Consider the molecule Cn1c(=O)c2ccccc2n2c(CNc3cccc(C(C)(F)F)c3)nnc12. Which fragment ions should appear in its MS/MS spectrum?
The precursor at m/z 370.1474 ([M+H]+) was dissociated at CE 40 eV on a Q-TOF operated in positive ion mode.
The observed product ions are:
# above 30% of base peak
213.078 [C11H9N4O+] / 201.078 [C10H9N4O+] / 144.045
# 5-30%
185.072 / 170.078 [C9H10F2N+] / 130.029 / 116.050
# below 5%
158.061 / 157.077 / 155.061 / 130.066
